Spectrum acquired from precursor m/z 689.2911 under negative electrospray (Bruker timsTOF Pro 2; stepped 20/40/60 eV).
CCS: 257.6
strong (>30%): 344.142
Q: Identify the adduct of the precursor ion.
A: [2M-H]-
Q: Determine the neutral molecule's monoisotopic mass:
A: 345.1489
Q: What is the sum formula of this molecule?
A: C18H20FN3O3
